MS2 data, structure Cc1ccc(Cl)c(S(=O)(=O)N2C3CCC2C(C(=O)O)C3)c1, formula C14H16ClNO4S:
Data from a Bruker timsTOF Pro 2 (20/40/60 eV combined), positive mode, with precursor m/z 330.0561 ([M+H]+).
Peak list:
**Abundant** 125.016 [C7H6Cl+], 312.046 [C14H15ClNO3S+]
**Less abundant** 188.978 [C7H6ClO2S+], 248.084, 123.068 [C7H9NO+], 89.039 [C7H5+], 153.022, 284.051 [C13H15ClNO2S+], 99.000, 138.055 [C7H8NO2+], 256.020 [C11H11ClNO2S+], 204.058, 81.070 [C6H9+], 330.057 [C14H17ClNO4S+], 95.073 [C6H9N+], 94.066 [C6H8N+]
**Low abundance** 172.983 [C7H6ClOS+]
CCS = 163.2
